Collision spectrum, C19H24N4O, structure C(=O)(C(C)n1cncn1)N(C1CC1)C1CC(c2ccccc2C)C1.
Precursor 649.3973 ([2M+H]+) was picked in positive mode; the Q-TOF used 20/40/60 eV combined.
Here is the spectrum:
112.0778:0.03 <C6H10NO+>; 117.0716:0.05 <C9H9+>; 130.0780:0.02 <C10H10+>; 138.0915:0.05 <C8H12NO+>
143.0864:0.04 <C11H11+>; 145.1017:0.24 <C11H13+>; 200.1461:0.04 <C14H18N+>; 325.2016:1.00 <C19H25N4O+>
Collision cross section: 259.3
